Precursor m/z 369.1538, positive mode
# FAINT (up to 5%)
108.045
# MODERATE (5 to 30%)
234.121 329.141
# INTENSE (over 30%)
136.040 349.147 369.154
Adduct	[M+H]+
Formula	C17H19F3N4O2
Rdbe	9
Groups	amide, pyridine, imidazole, trifluoromethyl
Smiles	CN(CC1CCc2nc(C(F)(F)F)cn2C1)C(=O)Cn1ccccc1=O
Instrument	Bruker timsTOF Pro 2
Collision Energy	20 eV
Ccs	169.8
